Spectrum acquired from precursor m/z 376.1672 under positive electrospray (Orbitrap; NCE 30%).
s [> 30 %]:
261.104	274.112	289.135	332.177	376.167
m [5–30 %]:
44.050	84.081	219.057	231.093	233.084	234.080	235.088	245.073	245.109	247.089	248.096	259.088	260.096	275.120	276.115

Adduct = [M+H]+
Candidate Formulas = C19H22FN3O4 (+1.3 ppm), C12H30N3O6PS (+1.7 ppm), C13H26N7O2PS (-1.9 ppm); 42 CHNOPSFCl formulas within 5 ppm
Formula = C19H22FN3O4
Precursor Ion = C19H23FN3O4+
Class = Organoheterocyclic compounds > Quinolines and derivatives > Quinoline carboxylic acids
Name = Gatifloxacin
Smiles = C1CNC(C)CN1c1c(F)cc2c(=O)c(C(=O)O)cn(C3CC3)c2c1OC
